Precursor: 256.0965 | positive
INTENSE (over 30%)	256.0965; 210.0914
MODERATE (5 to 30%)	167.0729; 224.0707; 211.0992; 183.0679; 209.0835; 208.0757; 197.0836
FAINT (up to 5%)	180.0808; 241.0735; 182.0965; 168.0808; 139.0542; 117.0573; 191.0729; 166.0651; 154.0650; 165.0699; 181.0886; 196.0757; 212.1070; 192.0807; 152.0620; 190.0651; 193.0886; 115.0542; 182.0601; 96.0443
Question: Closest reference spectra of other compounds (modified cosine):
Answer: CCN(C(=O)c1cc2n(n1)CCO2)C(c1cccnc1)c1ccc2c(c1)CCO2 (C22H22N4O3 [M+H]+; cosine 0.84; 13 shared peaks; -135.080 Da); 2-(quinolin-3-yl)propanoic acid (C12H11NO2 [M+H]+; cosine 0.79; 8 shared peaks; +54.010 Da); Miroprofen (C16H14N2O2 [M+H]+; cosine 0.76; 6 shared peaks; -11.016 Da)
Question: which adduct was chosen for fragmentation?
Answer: [M+H]+
Question: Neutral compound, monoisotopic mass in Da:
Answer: 255.0895
Question: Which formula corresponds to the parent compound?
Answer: C15H13NO3
Question: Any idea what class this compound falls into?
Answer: Organoheterocyclic compounds > Benzopyrans > 1-benzopyrans
Question: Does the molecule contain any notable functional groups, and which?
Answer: carboxylic acid; benzene ring; pyridine
Question: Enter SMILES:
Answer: CC(C(=O)O)c1ccc2c(c1)Cc1cccnc1O2
Question: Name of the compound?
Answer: pranoprofen
Question: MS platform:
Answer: Orbitrap ID-X, MSn scans merged into one pseudo-MS2
Question: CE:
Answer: NCE 15/20/40/60 merged
